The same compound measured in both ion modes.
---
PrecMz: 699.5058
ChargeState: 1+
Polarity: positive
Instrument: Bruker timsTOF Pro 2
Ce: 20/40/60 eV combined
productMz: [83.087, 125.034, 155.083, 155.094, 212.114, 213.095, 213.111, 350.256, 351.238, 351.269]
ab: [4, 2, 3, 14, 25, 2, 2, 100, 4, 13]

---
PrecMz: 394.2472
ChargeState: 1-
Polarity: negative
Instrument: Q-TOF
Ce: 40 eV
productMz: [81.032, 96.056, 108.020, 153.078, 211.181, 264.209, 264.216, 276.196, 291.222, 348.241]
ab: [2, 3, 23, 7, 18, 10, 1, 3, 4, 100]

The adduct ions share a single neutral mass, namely 349.2493 from 699.5058 as [2M+H]+, 349.2490 from 394.2472 as [M+HCOO]-.
1. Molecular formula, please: C18H31N5O2
2. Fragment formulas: from the [2M+H]+ precursor, 350.256 C18H32N5O2+; 212.114 C8H14N5O2+; 155.094 C6H11N4O+; 83.087 C6H11+
3. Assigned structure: CNC(=O)Cn1cc(NC(=O)CNC2CCCCC2C(C)(C)C)cn1
